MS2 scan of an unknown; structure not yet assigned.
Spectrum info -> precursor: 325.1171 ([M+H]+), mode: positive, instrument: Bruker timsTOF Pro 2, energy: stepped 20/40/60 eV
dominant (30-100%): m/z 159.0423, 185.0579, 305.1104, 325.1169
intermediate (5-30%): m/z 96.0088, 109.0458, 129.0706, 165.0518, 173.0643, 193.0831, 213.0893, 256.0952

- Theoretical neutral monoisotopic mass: 324.1086
- State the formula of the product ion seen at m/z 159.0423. C8H6F3+
- Losses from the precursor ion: FH (hydrogen fluoride) to 305.1104
- Which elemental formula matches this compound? C16H15F3N2O2
- Write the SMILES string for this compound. C1CC(c2ccc(C(F)(F)F)cc2)CCN1C(=O)c1ccon1
